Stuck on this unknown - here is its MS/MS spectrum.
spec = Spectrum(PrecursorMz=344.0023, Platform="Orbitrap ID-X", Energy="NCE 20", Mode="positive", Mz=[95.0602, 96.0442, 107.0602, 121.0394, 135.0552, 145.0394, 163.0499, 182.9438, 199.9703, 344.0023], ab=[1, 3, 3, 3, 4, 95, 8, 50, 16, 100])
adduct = [M+H]+
neutral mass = 342.9956
precursor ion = C15H11BrN3O2+
formula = C15H10BrN3O2
groups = amide; benzene ring; pyridine; aryl bromide
smiles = c1ccc(Br)c(C(=O)Nc2cc(-c3ccccn3)no2)c1
name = 2-BROMO-N-[3-(PYRIDIN-2-YL)-1,2-OXAZOL-5-YL]BENZAMIDE
